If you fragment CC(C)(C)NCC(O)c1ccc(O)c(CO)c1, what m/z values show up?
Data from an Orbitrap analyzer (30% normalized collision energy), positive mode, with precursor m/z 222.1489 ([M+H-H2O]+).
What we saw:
[57.0695, 7]
[121.0642, 4]
[130.0646, 4]
[133.0517, 3]
[148.0752, 100]
[166.0858, 5]
